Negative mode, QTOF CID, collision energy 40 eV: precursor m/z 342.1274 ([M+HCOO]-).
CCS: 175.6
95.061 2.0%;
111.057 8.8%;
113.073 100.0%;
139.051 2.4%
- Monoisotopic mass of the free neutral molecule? 297.1289
- Predicted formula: C14H17F2N3O2
- Interpret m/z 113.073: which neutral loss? C10H9F2NO3
- Which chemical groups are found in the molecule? amide, urea, benzene ring, aryl fluoride
- Inferred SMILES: c1ccc(F)c(F)c1CCNC(=O)NCC(=O)NC1CC1
